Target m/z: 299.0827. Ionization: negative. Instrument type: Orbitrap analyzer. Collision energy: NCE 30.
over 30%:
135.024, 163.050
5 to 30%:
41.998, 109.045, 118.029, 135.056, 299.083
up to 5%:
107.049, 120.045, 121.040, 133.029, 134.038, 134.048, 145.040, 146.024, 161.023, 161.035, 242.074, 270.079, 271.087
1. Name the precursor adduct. [M-H]-
2. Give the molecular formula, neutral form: C16H13FN2O3
3. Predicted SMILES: O=C(Cc1ccc(F)cc1)NN=Cc1ccc2c(c1)OCO2
